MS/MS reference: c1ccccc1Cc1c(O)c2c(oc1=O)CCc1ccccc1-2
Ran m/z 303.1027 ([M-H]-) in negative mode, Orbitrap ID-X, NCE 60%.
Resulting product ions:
[101.0390:100 <C8H5->;115.0546:10;143.0494:3 <C10H7O->;180.0571:15 <C13H8O->;181.0649:8 <C13H9O->;258.1039:5 <C19H14O->;259.1116:7 <C19H15O->]
